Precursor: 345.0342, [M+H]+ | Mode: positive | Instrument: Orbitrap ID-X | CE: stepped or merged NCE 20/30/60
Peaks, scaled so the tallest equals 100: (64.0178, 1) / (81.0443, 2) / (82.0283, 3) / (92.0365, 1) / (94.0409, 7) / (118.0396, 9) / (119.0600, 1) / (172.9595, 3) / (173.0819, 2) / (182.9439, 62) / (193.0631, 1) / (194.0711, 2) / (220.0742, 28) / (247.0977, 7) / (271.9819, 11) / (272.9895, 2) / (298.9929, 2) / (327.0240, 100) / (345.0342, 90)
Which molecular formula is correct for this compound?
C15H13BrN4O
Which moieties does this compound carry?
amide; benzene ring; pyridine; aryl bromide
Common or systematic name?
2-BROMO-N-{2-ETHYL-[1,2,4]TRIAZOLO[1,5-A]PYRIDIN-8-YL}BENZAMIDE
Molecular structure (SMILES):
CCc1nc2c(NC(=O)c3ccccc3Br)cccn2n1
